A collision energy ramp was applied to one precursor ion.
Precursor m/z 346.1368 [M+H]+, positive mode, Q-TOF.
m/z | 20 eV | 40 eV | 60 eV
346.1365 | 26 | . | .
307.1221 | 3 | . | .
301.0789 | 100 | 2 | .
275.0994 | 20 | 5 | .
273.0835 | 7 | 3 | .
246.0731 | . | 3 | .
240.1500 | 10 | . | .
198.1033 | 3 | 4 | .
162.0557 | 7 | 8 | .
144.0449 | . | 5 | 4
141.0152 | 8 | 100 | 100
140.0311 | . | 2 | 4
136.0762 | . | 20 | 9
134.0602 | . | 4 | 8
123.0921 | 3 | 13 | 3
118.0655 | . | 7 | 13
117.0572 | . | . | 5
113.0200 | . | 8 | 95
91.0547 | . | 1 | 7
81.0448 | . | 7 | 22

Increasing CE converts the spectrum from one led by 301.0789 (C16H11F2N2O2+) to one led by 141.0152 (C7H3F2O+).
FRAGMENTS: 301.0789 C16H11F2N2O2+, 275.0994 C15H13F2N2O+, 141.0152 C7H3F2O+, 118.0655 C8H8N+, 113.0200 C6H3F2+, 81.0448 C4H5N2+
FORMULA: C18H17F2N3O2
SMILES: CCNC(=O)N1CCc2ccc(NC(=O)c3ccc(F)c(F)c3)cc21
